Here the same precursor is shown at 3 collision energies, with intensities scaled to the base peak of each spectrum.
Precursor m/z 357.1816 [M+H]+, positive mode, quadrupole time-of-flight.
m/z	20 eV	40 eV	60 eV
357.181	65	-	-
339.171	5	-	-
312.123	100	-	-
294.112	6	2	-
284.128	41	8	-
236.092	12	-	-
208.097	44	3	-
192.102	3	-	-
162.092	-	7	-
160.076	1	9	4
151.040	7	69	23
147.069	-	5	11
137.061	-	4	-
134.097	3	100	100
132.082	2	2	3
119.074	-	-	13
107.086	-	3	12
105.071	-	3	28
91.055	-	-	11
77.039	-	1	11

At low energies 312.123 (C18H18NO4+) dominates the spectrum; 134.097 (C9H12N+) does so at high energies.
Main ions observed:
312.123 C18H18NO4+, 284.128 C17H18NO3+, 236.092 C12H14NO4+, 208.097 C11H14NO3+, 151.040 C8H7O3+, 147.069 C9H9NO+, 134.097 C9H12N+, 119.074 C8H9N+
Candidate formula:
C20H24N2O4
Annotated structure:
COc1cccc(C(=O)N(C)C)c1OCC(=O)Nc1cccc(C)c1C
Name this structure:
2-{[(2,3-dimethylphenyl)carbamoyl]methoxy}-3-methoxy-N,N-dimethylbenzamide
